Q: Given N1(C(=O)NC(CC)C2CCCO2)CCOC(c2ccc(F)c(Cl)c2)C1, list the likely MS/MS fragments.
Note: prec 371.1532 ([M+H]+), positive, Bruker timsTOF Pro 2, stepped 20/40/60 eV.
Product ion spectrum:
m/e	Rel. Int.	label
371.154	100	C18H25ClFN2O3+
259.065	5	C11H13ClFN2O2+
242.039	6
216.059	57	C10H12ClFNO+
198.049	6	C10H10ClFN+
172.033	3	C8H8ClFN+
171.027	3
157.022	2	C8H7ClF+
148.057	3	C9H7FN+
143.007	3	C7H5ClF+
113.097	7	C7H13O+
95.087	4	C7H11+
Collision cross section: 187.5
